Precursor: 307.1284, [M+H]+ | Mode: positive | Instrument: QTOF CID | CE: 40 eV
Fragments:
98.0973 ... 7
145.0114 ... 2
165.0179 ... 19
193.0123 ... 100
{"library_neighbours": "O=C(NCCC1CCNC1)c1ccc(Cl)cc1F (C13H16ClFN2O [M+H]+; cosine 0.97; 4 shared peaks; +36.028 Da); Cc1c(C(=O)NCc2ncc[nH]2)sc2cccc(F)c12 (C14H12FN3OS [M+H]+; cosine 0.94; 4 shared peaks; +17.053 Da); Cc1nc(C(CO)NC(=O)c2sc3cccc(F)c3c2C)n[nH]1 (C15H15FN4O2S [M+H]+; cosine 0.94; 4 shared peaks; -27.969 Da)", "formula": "C16H19FN2OS", "smiles": "Cc1c(C(=O)NC2CCNCC2C)sc2cccc(F)c12"}
